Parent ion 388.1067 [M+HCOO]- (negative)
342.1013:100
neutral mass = 343.1088
candidate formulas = C10H19ClF5N3O2 (-0.3 ppm), C18H18ClN3O2 (-0.8 ppm), C15H22Cl2F3N (+1.0 ppm), C9H20ClFN7O2P (-1.1 ppm), C14H16F3N5S (+1.9 ppm); 30 CHNOPSFCl formulas within 5 ppm
formula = C18H18ClN3O2
neutral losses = CH2O2 (formic acid from the adduct) to 342.1013
smiles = O=C(CNC(=O)c1cncc(-c2ccc(Cl)cc2)c1)NCC1CC1
instrument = Orbitrap ID-X
collision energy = 15% (normalized)
